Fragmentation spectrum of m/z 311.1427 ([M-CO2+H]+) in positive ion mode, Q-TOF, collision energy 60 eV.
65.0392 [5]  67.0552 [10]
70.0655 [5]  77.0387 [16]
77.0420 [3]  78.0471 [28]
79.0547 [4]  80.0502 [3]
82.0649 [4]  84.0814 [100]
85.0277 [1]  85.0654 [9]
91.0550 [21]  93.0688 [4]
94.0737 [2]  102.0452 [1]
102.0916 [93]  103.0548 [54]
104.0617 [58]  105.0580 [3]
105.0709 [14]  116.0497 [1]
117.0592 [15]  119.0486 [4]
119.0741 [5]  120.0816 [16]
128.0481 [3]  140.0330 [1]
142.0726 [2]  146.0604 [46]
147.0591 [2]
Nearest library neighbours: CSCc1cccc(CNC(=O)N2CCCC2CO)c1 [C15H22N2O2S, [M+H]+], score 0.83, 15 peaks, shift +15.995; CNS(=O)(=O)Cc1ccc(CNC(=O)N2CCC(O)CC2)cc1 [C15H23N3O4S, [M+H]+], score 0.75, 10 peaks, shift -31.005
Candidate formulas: C16H19F5O3 (-0.5 ppm), C16H22N2O5S (+0.9 ppm), C8H21ClF2N6O5 (+6.4 ppm); 90 CHNOPSFCl formulas within 10 ppm
So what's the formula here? C16H22N2O5S
Which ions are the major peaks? 146.0604 C9H8NO+; 104.0617 C8H8+; 103.0548 C8H7+; 102.0916 C5H12NO+; 84.0814 C5H10N+
Which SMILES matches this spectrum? O=C(O)c1cccc(OCCN2CCN(S(=O)(=O)C3CC3)CC2)c1
Structure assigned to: 3-{2-[4-(cyclopropanesulfonyl)piperazin-1-yl]ethoxy}benzoic acid
